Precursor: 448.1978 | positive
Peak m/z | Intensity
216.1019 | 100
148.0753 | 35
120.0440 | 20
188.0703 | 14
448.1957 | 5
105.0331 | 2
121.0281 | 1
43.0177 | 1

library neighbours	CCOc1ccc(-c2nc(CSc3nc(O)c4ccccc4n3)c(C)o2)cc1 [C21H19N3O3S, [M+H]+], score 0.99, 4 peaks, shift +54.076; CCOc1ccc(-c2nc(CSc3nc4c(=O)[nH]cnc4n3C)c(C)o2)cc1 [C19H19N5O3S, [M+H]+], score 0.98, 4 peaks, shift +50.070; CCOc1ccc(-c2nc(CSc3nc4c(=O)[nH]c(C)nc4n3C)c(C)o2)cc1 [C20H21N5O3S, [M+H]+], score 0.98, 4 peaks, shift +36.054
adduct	[M+H]+
formula	C24H25N5O4
precursor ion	C24H26N5O4+
fragments	216.1019 C13H14NO2+; 188.0703 C11H10NO2+; 148.0753 C9H10NO+; 120.0440 C7H6NO+
smiles	CCOc1ccc(-c2nc(Cn3nnc(C(=O)Nc4ccccc4OC)c3C)c(C)o2)cc1
instrument	Orbitrap ID-X
collision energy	NCE 15/20/60 merged
